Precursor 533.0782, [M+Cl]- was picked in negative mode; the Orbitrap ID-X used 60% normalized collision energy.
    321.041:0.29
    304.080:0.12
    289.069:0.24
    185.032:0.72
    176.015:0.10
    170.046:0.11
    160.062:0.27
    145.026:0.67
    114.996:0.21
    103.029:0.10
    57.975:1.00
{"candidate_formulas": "C23H17F3N6O2S (+0.4 ppm), C18H28Cl2N4O6S (-3.7 ppm), C23H20F2N6OS2 (-4.0 ppm), C27H24ClFO4S (+4.0 ppm), C25H24ClN2O5P (-4.7 ppm); 260 CHNOPSFCl formulas within 5 ppm", "formula": "C23H17F3N6O2S", "smiles": "O=C(CSc1nnc(-c2ccncc2)n1-c1cccc(C(F)(F)F)c1)NC(=O)Nc1ccccc1"}
